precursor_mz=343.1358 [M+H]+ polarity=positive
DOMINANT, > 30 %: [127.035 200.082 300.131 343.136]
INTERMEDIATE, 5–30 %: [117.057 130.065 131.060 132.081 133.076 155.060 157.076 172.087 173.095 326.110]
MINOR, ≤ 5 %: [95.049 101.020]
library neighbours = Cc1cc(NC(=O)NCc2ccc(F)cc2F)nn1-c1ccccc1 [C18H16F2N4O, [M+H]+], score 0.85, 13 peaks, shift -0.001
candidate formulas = C15H29Cl2O2P (+0.9 ppm), C15H23ClN4OS (+1.2 ppm), C13H16F6N4 (+1.8 ppm), C18H16F2N4O (-2.0 ppm), C11H21F2N4O4P (+4.9 ppm); 33 CHNOPSFCl formulas within 5 ppm
formula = C18H16F2N4O
neutral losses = H3N (ammonia) to 326.110
smiles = Cc1cc(NC(=O)NCc2ccc(F)c(F)c2)nn1-c1ccccc1
instrument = Orbitrap ID-X, MSn scans merged into one pseudo-MS2
collision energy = NCE 15/20/30/40/60 merged
